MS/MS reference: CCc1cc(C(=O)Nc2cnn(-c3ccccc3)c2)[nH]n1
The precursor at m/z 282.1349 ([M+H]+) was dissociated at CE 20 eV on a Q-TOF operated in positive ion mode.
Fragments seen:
282.1353 | 100%
123.0561 | 74%
160.0879 | 29%
179.0937 | 21%
265.1097 | 9%
264.1247 | 4%
104.0499 | 3%
239.1303 | 2%
